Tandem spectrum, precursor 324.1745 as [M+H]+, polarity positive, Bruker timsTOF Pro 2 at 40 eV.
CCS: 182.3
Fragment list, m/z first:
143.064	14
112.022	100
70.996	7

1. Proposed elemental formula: C16H25N3O2S
2. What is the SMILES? n1c(CN(C)C(=O)NC2CC(OCC)C23CCC3)csc1C
